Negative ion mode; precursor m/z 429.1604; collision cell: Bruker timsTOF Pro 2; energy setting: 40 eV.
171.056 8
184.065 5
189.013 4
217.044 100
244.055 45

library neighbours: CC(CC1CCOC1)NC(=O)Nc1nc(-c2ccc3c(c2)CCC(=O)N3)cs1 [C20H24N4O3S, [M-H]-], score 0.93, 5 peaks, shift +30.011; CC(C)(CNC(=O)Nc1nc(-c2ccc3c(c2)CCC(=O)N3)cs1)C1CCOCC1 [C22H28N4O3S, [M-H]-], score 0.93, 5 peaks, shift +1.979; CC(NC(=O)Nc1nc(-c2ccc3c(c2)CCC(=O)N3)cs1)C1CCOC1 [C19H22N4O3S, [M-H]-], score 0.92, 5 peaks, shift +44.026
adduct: [M-H]-
formula: C21H26N4O4S
smiles: COC1(C(C)NC(=O)Nc2nc(-c3ccc4c(c3)CCC(=O)N4)cs2)CCOCC1
